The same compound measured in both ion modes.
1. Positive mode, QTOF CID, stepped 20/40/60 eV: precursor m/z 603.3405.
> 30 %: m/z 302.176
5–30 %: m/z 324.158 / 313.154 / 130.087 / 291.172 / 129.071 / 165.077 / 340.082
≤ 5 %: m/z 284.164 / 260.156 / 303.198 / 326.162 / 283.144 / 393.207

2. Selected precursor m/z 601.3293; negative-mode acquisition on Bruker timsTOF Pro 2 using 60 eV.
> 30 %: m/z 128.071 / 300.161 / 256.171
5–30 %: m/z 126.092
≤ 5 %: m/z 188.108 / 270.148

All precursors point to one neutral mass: 301.1666 from 603.3405 as [2M+H]+, 301.1683 from 601.3293 as [2M-H]-.
FORMULA: C18H23NO3
FRAGMENTS: from the [2M-H]- precursor, 300.161 C18H22NO3-; 256.171 C17H22NO-; 188.108 C12H14NO-; 128.071 C6H10NO2-; 126.092 C7H12NO-
SMILES: CC1(C(=O)O)CCN(C(=O)CC2CCc3ccccc3C2)C1
